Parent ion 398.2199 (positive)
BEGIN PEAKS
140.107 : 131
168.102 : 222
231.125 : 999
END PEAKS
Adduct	[M+H]+
Neutral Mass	397.2114
Formula	C21H27N5O3
Precursor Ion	C21H28N5O3+
Fragments	231.125 C12H15N4O+, 168.102 C9H14NO2+, 140.107 C8H14NO+
Smiles	CC(NC(=O)C1CCCC1)C(=O)Nc1cccc(NC(=O)C(C)n2cccn2)c1
Name	2-(cyclopentylformamido)-N-{3-[2-(1H-pyrazol-1-yl)propanamido]phenyl}propanamide
Instrument	Bruker timsTOF Pro 2
Collision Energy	20 eV
Ccs	198.7
